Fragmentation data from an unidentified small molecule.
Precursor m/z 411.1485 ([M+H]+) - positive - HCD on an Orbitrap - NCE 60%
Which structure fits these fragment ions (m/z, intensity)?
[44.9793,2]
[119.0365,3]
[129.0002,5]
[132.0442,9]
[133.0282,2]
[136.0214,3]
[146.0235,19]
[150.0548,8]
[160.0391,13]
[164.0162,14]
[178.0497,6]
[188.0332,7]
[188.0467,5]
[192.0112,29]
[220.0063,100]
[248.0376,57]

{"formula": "C21H22N4O3S", "smiles": "O=C(Nc1cccc(C(=O)N2CCN(c3ccccn3)CC2)c1)C1=CSCCO1", "name": "N-{3-[4-(PYRIDIN-2-YL)PIPERAZINE-1-CARBONYL]PHENYL}-5,6-DIHYDRO-1,4-OXATHIINE-2-CARBOXAMIDE"}
